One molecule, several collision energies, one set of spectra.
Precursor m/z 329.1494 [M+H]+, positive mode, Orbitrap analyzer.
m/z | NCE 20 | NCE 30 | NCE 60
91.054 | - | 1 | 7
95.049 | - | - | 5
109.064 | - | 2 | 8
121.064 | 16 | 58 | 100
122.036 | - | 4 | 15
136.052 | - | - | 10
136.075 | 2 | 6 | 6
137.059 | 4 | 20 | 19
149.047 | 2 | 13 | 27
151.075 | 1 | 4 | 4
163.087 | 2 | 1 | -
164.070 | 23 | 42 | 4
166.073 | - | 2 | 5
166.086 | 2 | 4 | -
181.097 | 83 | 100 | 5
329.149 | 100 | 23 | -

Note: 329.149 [C18H21N2O4+] is the top peak at low CE, replaced by 121.064 [C8H9O+] once the energy is high.
Which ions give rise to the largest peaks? 181.097 C9H13N2O2+; 164.070 C9H10NO2+; 149.047 C8H7NO2+; 137.059 C8H9O2+; 122.036 C7H6O2+; 121.064 C8H9O+. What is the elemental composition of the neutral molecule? C18H20N2O4. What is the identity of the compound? N'-(2,3-dimethoxybenzylidene)-2-(4-methoxyphenyl)acetohydrazide. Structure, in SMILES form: COc1ccc(CC(=O)NN=Cc2cccc(OC)c2OC)cc1.
